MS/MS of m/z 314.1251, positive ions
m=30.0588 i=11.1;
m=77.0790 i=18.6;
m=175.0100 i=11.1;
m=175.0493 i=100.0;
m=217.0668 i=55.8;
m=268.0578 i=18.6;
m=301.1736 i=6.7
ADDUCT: [M+H]+
NEUTRAL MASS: 313.1175
FORMULA: C15H15N5O3
PRECURSOR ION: C15H16N5O3+
NAME: 3-(2,4-dioxo-1,2,3,4-tetrahydroquinazolin-1-yl)-N-(3-methyl-1H-pyrazol-5-yl)propanamide
SMILES: Cc1cc(NC(=O)CCn2c(=O)[nH]c(=O)c3ccccc32)[nH]n1
INSTRUMENT: Bruker timsTOF Pro 2
COLLISION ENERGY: 20 eV
CCS: 200.3
